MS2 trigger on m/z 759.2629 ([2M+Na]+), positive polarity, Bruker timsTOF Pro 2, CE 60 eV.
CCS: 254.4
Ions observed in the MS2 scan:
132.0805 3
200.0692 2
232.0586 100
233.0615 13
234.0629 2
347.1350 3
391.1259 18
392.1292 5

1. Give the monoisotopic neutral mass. 368.1372
2. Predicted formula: C20H20N2O5
3. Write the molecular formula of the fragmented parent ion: C40H40N4NaO10+
4. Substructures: carboxylic acid; amide; methoxy; benzene ring
5. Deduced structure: COc1cccc(C(=O)NCC(=O)N2CCc3ccccc3C2C(=O)O)c1
